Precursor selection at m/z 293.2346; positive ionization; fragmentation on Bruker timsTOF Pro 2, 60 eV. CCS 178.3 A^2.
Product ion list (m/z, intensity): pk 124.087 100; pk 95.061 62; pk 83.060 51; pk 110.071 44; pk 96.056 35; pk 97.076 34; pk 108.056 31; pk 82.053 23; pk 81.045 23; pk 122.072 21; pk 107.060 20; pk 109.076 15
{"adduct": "[M+H]+", "formula": "C16H28N4O", "smiles": "CCCC(CCC)C(=O)N1CCN(c2cnn(C)c2)CC1"}
